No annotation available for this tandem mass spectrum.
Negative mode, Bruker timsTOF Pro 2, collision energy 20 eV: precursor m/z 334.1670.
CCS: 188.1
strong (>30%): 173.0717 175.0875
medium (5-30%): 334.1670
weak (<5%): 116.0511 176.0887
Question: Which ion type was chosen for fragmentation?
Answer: [M-H]-
Question: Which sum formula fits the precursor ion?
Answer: C19H20N5O-
Question: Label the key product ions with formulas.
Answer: 175.0875 C10H11N2O-
Question: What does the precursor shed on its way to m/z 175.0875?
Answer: C9H9N3
Question: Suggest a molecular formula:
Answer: C19H21N5O
Question: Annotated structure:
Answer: CNC(=O)c1cc(C)ccc1NCc1nnc(-c2ccccc2)n1C
